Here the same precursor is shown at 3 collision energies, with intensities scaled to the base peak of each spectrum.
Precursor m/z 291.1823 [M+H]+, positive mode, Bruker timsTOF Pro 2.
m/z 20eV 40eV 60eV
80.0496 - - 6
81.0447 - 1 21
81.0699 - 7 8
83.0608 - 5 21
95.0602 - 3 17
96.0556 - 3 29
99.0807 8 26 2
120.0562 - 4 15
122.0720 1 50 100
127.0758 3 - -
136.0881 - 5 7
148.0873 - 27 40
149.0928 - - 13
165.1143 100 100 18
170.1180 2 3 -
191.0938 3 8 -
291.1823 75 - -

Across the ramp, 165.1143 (C8H13N4+) is the base peak at the low end and 122.0720 (C6H8N3+) at the high end.
{"fragments": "165.1143 C8H13N4+, 148.0873 C8H10N3+, 122.0720 C6H8N3+, 120.0562 C6H6N3+, 99.0807 C6H11O+, 96.0556 C4H6N3+, 95.0602 C5H7N2+, 83.0608 C4H7N2+", "formula": "C15H22N4O2", "smiles": "CC1OCCCC1C(=O)N1CCN(c2cccnn2)CC1"}
